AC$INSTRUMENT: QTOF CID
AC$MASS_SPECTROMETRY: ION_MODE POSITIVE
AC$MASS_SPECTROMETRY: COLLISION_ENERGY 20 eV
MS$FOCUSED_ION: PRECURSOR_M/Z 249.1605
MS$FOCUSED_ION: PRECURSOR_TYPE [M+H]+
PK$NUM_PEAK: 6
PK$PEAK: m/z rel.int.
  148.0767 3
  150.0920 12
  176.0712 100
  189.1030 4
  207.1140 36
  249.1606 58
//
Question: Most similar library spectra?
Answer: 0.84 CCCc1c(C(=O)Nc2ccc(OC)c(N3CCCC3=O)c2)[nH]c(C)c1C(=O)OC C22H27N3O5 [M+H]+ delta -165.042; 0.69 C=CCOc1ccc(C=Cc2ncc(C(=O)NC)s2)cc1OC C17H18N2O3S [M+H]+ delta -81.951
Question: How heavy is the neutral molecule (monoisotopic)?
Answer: 248.1525
Question: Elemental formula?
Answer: C14H20N2O2
Question: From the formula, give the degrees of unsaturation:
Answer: 6
Question: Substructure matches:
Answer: amide; benzene ring
Question: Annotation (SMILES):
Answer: CC(=O)Nc1cc(C(=O)N(C)C(C)C)ccc1C
